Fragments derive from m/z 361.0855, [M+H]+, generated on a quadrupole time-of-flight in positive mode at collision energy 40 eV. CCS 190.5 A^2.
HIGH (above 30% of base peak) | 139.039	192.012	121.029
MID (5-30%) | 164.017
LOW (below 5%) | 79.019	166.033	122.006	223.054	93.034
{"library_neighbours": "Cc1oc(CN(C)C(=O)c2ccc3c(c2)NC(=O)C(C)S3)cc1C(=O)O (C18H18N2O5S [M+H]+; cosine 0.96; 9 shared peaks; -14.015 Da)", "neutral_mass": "360.0780", "formula": "C17H16N2O5S", "fragments": "192.012 C9H6NO2S+, 139.039 C7H7O3+, 121.029 C7H5O2+", "smiles": "Cc1oc(CN(C)C(=O)c2ccc3c(c2)NC(=O)CS3)cc1C(=O)O", "name": "2-methyl-5-{[N-methyl-1-(3-oxo-3,4-dihydro-2H-1,4-benzothiazin-6-yl)formamido]methyl}furan-3-carboxylic acid"}
